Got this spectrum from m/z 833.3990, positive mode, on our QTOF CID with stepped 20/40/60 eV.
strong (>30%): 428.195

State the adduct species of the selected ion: [2M+Na]+
Which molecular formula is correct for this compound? C24H27N3O3
